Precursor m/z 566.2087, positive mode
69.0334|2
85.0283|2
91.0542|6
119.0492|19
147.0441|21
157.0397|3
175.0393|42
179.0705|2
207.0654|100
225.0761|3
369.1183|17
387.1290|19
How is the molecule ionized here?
[M+NH4]+
Formula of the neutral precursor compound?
C23H32O15
Exercise: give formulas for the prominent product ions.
387.1290 C17H23O10+, 369.1183 C17H21O9+, 225.0761 C11H13O5+, 207.0654 C11H11O4+, 175.0393 C10H7O3+, 147.0441 C9H7O2+, 119.0492 C8H7O+, 91.0542 C7H7+
Key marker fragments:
147.0441 = coumaroyl acylium, 91.0542 = benzyl/tropylium
Unsaturation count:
8
Q: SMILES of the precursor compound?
COc1cc(C=CC(=O)OCC2OC(OC3(CO)OC(CO)C(O)C3O)C(O)C(O)C2O)cc(OC)c1O
Common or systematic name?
Sibiricose A1
Occurs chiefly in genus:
Polygala
Instrument:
Orbitrap ID-X
Energy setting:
stepped or merged NCE 15/20/60
